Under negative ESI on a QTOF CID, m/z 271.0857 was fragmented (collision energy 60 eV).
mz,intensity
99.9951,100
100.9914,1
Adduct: [M-H]-
Formula: C12H17ClN2O3
Smiles: CCn1cc(Cl)cc1C(=O)NC(C(=O)O)C(C)C
